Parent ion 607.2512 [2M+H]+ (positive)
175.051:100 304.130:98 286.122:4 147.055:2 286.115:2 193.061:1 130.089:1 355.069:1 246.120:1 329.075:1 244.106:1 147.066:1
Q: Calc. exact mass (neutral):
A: 303.1219
Q: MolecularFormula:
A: C15H17N3O4
Q: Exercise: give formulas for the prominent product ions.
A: 304.130 C15H18N3O4+; 175.051 C9H7N2O2+
Q: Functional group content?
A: carboxylic acid, amide, benzene ring, pyrrolidine, imidazole
Q: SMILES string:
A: Cn1c(=O)[nH]c2ccc(C(=O)N3CCCC3CC(=O)O)cc21
Q: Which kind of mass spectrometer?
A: Bruker timsTOF Pro 2
Q: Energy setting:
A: 20/40/60 eV combined
Q: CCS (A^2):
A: 286.4
